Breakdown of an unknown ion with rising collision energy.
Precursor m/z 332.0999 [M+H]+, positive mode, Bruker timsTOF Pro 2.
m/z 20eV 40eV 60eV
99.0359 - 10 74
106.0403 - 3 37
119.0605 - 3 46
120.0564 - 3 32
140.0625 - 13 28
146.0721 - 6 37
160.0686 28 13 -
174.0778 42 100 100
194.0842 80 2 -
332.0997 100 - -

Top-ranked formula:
C12H15F2N5O2S
Give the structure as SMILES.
Cn1cc(NS(=O)(=O)c2cnn(C3CCC3)c2)c(C(F)F)n1
